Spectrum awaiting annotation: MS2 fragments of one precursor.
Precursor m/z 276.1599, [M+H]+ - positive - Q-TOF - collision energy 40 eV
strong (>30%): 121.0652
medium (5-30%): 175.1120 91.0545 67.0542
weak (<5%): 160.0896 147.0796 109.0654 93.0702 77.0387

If [M+H]+ is correct, the neutral compound is 276.1599 - 1.0073 = 275.1526 Da.
Taking C16H21NO3 from the 9 candidates at 10 ppm (+1.7 ppm error, RDBE 7).
Explaining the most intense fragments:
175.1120 C12H15O+, loss of C4H7NO2
121.0652 C8H9O+, loss of C8H13NO2
91.0545 C7H7+, loss of C9H15NO3
67.0542 C5H7+, loss of C11H15NO3
The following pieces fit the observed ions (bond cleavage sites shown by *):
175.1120 *C1(c2cccc(OC)c2)CCCC1
67.0542 *C1(*)CCCC1
Spectrum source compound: COc1cccc(C2(C(=O)N3CC(O)C3)CCCC2)c1, C16H21NO3.
